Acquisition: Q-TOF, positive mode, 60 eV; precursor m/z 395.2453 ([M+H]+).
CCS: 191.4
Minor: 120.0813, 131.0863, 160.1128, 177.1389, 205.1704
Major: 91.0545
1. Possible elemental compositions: C22H35ClN2O2 (-1.7 ppm), C15H32ClFN8O (+2.2 ppm), C14H32FN8O2P (+2.6 ppm), C23H30N4O2 (+2.9 ppm); 46 CHNOPSFCl formulas within 10 ppm
2. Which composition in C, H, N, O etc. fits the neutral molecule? C23H30N4O2
3. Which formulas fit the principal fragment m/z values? 160.1128 C11H14N+; 91.0545 C7H7+
4. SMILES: CCN(C(=O)NCCc1cccc(C(N)=O)c1)C1CCN(Cc2ccccc2)C1
